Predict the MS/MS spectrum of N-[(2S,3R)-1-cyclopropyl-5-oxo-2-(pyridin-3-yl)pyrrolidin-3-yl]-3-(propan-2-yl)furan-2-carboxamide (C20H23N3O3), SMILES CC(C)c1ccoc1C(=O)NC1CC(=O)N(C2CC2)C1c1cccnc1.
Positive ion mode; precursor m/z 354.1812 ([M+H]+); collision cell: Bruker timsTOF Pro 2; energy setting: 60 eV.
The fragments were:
strong (>30%): 145.0766 [C9H9N2+] 144.0686 [C9H8N2+] 118.0654 [C8H8N+] 117.0577 [C8H7N+] 91.0547 [C7H7+]
medium (5-30%): 173.1080 [C11H13N2+] 109.0287 92.0499 [C6H6N+]
